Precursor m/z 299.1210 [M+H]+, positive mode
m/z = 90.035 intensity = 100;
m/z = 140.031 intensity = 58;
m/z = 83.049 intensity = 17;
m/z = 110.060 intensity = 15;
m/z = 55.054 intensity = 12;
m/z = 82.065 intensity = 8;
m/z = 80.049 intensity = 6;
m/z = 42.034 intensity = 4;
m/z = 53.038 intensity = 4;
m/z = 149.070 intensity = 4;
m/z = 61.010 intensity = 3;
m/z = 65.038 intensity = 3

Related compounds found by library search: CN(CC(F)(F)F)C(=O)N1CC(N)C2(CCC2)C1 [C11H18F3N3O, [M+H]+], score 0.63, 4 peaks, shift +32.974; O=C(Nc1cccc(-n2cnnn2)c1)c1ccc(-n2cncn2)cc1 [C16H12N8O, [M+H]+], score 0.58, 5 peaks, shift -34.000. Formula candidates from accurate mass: C7H16F2N8OS (+0.5 ppm), C11H17F3N2O4 (-1.1 ppm), C9H20ClFN6S (-1.8 ppm), C12H21F2O4P (-2.8 ppm), C14H19FN2O2S (-4.7 ppm); 17 CHNOPSFCl formulas within 5 ppm. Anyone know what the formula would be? C11H17F3N2O4. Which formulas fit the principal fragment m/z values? 140.031 C4H5F3NO+; 110.060 C6H8NO+; 83.049 C5H7O+. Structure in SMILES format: COC1(C(=O)O)CCN(C(=O)N(C)CC(F)(F)F)CC1. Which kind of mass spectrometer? Orbitrap ID-X. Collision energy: NCE 60%.
